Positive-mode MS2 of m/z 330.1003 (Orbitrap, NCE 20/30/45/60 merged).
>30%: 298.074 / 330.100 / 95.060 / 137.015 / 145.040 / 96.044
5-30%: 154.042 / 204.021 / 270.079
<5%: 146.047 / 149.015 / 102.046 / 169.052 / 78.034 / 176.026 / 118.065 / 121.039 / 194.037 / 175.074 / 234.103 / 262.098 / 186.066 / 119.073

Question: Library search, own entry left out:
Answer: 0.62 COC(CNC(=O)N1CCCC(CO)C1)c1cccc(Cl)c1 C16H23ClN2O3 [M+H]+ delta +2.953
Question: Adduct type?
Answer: [M+H]+
Question: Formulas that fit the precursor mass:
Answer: C17H16ClN3O2 (-0.2 ppm), C12H13F2N5O4 (-1.6 ppm), C9H20ClN5O4S (+1.7 ppm), C11H16F4N3O2P (+4.2 ppm); 28 CHNOPSFCl formulas within 5 ppm
Question: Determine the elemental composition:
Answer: C17H16ClN3O2
Question: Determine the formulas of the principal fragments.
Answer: 298.074 C16H13ClN3O+; 270.079 C15H13ClN3+; 154.042 C8H9ClN+; 145.040 C8H5N2O+; 137.015 C8H6Cl+
Question: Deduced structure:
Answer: COC(CNc1cc(=O)n2ccccc2n1)c1ccccc1Cl
